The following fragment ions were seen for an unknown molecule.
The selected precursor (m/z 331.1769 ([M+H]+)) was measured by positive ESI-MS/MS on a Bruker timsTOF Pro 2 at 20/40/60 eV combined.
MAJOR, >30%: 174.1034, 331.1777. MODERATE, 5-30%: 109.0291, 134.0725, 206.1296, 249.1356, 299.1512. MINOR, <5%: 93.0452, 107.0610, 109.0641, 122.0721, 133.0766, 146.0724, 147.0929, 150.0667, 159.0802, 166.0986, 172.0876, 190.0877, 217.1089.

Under [M+H]+, neutral M equals 331.1769 - 1.0073 = 330.1696 Da.
Considering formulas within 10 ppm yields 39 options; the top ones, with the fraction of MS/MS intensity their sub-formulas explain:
C10H22N10OS -0.8 ppm, 99%
C17H22N4O3 +1.3 ppm, 100%
C14H23FN4O4 -2.2 ppm, 98%
C11H23N8O2P +4.4 ppm, 98%
C10H19FN10O2 +6.0 ppm, 100%
Tied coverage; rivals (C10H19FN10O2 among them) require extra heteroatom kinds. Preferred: C17H22N4O3, +1.3 ppm, RDBE 9.
Explaining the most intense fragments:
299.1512 C16H19N4O2+, loss of methanol (CH4O)
206.1296 C11H16N3O+, loss of C6H7NO2
174.1034 C10H12N3+, loss of C7H11NO3
134.0725 C7H8N3+, loss of C10H15NO3
109.0291 C6H5O2+, loss of C11H18N4O
Record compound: N-{[(2S,4S)-4-methoxy-1-(6-methylpyrimidin-4-yl)pyrrolidin-2-yl]methyl}-3-methylfuran-2-carboxamide [C17H22N4O3] COC1CC(CNC(=O)c2occc2C)N(c2cc(C)ncn2)C1
